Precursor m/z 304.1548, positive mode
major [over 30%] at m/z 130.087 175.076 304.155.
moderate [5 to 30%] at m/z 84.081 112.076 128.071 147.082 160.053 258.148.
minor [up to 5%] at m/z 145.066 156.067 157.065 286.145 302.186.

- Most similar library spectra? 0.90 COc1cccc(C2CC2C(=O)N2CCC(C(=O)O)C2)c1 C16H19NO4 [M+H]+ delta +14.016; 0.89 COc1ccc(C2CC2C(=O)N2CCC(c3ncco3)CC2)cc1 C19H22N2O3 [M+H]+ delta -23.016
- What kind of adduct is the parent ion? [M+H]+
- Enter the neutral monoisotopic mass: 303.1471
- Possible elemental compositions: C8H23FN5O4P (+1.2 ppm), C17H21NO4 (+1.5 ppm), C15H20F3NO2 (+9.6 ppm); 23 CHNOPSFCl formulas within 10 ppm
- Molecular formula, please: C17H21NO4
- Fragment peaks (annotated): 175.076 C11H11O2+, 160.053 C10H8O2+, 130.087 C6H12NO2+
- Ring/double-bond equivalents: 8
- Compound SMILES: COc1cccc(C2CC2C(=O)N2CCC(C)(C(=O)O)C2)c1
- Name: 1-[2-(3-methoxyphenyl)cyclopropanecarbonyl]-3-methylpyrrolidine-3-carboxylic acid
- Instrument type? Bruker timsTOF Pro 2
- Energy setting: 20 eV
- CCS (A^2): 175.3
